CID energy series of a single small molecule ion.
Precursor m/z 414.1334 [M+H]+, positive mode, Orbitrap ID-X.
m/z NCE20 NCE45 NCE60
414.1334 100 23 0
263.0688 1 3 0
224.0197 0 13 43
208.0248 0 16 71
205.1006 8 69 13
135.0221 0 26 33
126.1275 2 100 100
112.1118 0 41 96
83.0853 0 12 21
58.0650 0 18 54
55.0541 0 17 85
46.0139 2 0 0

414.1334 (C18H28N3O2S3+) is most intense at low collision energy but is overtaken by 126.1275 (C8H16N+) at high collision energy.
FRAGMENTS	208.0248 C10H10NS2+; 205.1006 C8H17N2O2S+; 135.0221 C3H7N2O2S+; 126.1275 C8H16N+; 112.1118 C7H14N+; 83.0853 C6H11+; 58.0650 C3H8N+; 55.0541 C4H7+
FORMULA	C18H27N3O2S3
NAME	N-[2-(2-METHYLPIPERIDIN-1-YL)ETHYL]-5-[4-(PROPAN-2-YL)-1,3-THIAZOL-2-YL]THIOPHENE-2-SULFONAMIDE
SMILES	CC(C)c1csc(-c2ccc(S(=O)(=O)NCCN3CCCCC3C)s2)n1
